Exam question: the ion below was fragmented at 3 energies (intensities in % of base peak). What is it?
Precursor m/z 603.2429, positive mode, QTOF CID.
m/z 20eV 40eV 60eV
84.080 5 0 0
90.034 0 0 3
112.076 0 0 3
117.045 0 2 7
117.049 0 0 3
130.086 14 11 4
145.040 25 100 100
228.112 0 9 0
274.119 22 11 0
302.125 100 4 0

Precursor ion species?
[2M+H]+
Annotate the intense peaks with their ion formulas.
302.125 C14H16N5O3+, 130.086 C6H12NO2+
Empirical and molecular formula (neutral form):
C14H15N5O3
Enter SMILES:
CC1(C(=O)O)CCN(C(=O)c2ccc(-n3cnnn3)cc2)C1
